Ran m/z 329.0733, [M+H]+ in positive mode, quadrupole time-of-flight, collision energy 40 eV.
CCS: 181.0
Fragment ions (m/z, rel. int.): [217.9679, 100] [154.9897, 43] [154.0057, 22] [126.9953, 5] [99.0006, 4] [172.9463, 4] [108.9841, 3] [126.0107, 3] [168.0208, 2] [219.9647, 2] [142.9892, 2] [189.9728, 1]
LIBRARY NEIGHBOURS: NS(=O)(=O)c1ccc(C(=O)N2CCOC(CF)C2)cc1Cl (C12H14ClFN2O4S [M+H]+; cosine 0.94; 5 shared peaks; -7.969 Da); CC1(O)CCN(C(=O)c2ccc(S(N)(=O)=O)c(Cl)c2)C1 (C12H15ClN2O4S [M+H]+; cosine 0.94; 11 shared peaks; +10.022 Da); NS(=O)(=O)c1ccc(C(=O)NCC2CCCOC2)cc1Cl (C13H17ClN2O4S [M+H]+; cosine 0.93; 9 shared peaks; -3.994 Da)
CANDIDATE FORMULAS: C22H13ClO (+1.6 ppm), C12H11ClF2N6O (+2.8 ppm), C14H17ClN2O3S (+3.6 ppm); 95 CHNOPSFCl formulas within 10 ppm
FORMULA: C14H17ClN2O3S
GROUPS: amide; sulfonamide; benzene ring; pyrrolidine; aryl chloride
SMILES: NS(=O)(=O)c1ccc(C(=O)N2CCC(C3CC3)C2)cc1Cl
